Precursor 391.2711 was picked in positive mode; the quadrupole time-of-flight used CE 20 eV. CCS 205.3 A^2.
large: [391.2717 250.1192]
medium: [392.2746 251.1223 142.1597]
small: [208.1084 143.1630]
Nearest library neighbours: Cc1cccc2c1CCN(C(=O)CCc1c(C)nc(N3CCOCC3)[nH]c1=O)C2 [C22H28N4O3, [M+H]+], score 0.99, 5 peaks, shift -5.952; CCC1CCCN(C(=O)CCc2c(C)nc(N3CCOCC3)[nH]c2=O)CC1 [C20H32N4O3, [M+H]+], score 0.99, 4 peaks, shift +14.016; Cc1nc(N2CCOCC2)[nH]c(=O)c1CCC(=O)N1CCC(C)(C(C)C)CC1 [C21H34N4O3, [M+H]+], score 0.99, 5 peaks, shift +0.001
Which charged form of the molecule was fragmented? [M+H]+
Best-fit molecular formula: C21H34N4O3
What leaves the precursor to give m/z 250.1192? C9H19N
Suggested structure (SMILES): CCCC1(C)CCCN(C(=O)CCc2c(C)nc(N3CCOCC3)[nH]c2=O)C1
